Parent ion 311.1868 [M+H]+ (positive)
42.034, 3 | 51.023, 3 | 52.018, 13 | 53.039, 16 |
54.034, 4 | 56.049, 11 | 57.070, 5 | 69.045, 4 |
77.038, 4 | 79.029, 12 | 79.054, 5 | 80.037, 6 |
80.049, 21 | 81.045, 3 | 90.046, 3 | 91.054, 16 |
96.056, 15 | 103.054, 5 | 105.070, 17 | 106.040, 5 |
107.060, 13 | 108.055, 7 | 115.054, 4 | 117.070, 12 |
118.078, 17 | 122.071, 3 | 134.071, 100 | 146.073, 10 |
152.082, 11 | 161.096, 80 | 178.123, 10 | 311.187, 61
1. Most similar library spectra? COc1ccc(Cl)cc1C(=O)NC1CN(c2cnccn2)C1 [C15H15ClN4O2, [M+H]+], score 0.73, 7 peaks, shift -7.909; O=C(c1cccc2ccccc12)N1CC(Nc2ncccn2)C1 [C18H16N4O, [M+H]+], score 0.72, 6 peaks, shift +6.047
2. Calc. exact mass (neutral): 310.1794
3. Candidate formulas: C18H22N4O (+0.5 ppm), C18H30S2 (+2.0 ppm), C10H26N6O3S (+2.6 ppm), C15H23FN4O2 (-3.2 ppm), C17H26O5 (+4.8 ppm); 11 CHNOPSFCl formulas within 5 ppm
4. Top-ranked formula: C18H22N4O
5. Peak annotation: 161.096 C11H13O+, 134.071 C7H8N3+, 118.078 C9H10+, 107.060 C6H7N2+, 96.056 C4H6N3+
6. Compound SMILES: CC(C)(C)c1ccc(C(=O)N2CC(Nc3ccncn3)C2)cc1
7. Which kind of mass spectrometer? Orbitrap ID-X, MSn scans merged into one pseudo-MS2
8. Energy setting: NCE 20/30/40/60 merged
